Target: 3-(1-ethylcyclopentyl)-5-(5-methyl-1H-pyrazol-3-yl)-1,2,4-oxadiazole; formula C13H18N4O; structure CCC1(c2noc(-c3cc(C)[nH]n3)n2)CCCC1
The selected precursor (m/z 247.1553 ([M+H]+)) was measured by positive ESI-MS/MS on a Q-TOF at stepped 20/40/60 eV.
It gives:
97.1014|12 / 109.0399|100 / 139.1237|7 / 140.1074|5 / 219.1248|5 / 247.1563|29
Ion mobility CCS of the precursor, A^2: 157.1
